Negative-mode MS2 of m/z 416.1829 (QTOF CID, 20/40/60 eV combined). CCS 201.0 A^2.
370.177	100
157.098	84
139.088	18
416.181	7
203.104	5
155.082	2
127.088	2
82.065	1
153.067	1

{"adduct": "[M+HCOO]-", "candidate_formulas": "C12H27ClFN7O3 (-0.3 ppm), C20H25N3O4 (+0.5 ppm), C23H24F3N (-3.7 ppm), C15H25F4N3O3 (+4.0 ppm), C15H34ClN3OS2 (+4.1 ppm); 59 CHNOPSFCl formulas within 10 ppm", "formula": "C20H25N3O4", "fragments": "370.177 C20H24N3O4-; 157.098 C7H13N2O2-; 139.088 C7H11N2O-", "smiles": "CNC(=O)CC1CN(C(=O)NCc2cc(OC)c3ccccc3c2)CC1O"}
